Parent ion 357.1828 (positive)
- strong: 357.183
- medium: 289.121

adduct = [M+H]+
formula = C18H21FN6O
rdbe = 11
groups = alcohol; benzene ring; pyrazole; pyrimidine; aryl fluoride
smiles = OCCNc1nc(NC2CCCC2)nc2c1cnn2-c1ccc(F)cc1
instrument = Orbitrap ID-X
collision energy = NCE 20%
